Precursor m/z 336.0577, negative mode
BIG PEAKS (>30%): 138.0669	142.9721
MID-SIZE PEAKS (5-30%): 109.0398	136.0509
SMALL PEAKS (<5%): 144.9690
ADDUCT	[M-H]-
FORMULA	C15H16ClN3O2S
PRECURSOR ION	C15H15ClN3O2S-
RDBE	9
GROUPS	amide, thioether, benzene ring, pyrimidine, aryl chloride
NAME	2-[(2-chlorophenyl)sulfanyl]-N-[(4-methyl-6-oxo-1,6-dihydropyrimidin-2-yl)methyl]propanamide
SMILES	Cc1cc(=O)[nH]c(CNC(=O)C(C)Sc2ccccc2Cl)n1
INSTRUMENT	Bruker timsTOF Pro 2
COLLISION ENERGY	40 eV
CCS	185.0
